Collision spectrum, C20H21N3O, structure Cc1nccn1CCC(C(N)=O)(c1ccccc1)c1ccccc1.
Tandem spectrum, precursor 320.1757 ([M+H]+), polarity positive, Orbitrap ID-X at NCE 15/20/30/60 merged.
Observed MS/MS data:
m/z:320.1756 | intensity:6 | ion:C20H22N3O+
m/z:238.1224 | intensity:100 | ion:C16H16NO+
m/z:210.0913 | intensity:8 | ion:C14H12NO+
m/z:195.1167 | intensity:2 | ion:C15H15+
m/z:182.0964 | intensity:36 | ion:C13H12N+
m/z:132.0442 | intensity:10 | ion:C8H6NO+
m/z:117.0697 | intensity:12
m/z:115.0540 | intensity:7
m/z:104.0492 | intensity:12 | ion:C7H6N+
m/z:91.0540 | intensity:16
m/z:83.0601 | intensity:5 | ion:C4H7N2+
